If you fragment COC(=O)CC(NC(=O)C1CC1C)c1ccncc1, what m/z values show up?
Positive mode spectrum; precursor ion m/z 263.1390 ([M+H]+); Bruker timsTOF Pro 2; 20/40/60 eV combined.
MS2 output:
79.042 8
80.049 19
83.049 7
93.058 6
94.065 17
104.050 9
105.046 4
106.065 8
107.061 42
121.076 68
164.071 13
179.082 2
180.090 48
190.110 8
203.118 35
263.139 100
